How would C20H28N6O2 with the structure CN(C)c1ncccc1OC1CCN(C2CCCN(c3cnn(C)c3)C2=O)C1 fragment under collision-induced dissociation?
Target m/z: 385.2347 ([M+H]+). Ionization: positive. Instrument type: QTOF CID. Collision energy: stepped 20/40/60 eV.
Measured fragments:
(80.0502, 0.03)
(108.0562, 0.07)
(110.0718, 0.04)
(122.0970, 0.17)
(124.0642, 0.05)
(139.0873, 0.17)
(148.0877, 0.05)
(150.1033, 1.00)
(152.1191, 0.04)
(178.0982, 0.07)
(207.1247, 0.03)
(219.1612, 0.02)
(247.1561, 0.77)
(385.2352, 0.84)
CCS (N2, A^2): 186.4
